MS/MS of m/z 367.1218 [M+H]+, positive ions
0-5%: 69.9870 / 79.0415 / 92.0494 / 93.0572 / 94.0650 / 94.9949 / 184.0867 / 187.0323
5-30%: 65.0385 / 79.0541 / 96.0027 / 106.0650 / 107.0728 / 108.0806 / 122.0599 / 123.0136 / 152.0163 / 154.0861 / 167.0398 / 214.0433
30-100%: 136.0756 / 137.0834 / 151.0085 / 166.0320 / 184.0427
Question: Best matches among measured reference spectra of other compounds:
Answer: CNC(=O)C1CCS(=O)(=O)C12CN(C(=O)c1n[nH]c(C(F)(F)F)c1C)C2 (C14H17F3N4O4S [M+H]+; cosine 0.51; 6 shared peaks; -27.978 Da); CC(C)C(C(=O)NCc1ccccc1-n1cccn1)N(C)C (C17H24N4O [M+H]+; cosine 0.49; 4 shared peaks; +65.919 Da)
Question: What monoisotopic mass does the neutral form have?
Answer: 366.1150
Question: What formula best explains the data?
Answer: C19H18N4O2S
Question: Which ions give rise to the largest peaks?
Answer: 184.0427 C8H10NO2S+; 166.0320 C8H8NOS+; 151.0085 C7H5NOS+; 137.0834 C8H11NO+; 136.0756 C8H10NO+
Question: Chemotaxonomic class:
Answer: Benzimidazoles / Sulfinylbenzimidazoles
Question: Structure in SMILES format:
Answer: COc1ccnc(C[S+]([O-])c2nc3ccc(-n4cccc4)cc3[nH]2)c1C
Question: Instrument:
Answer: Orbitrap ID-X, MSn scans merged into one pseudo-MS2
Question: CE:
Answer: NCE 15/20/40/60 merged
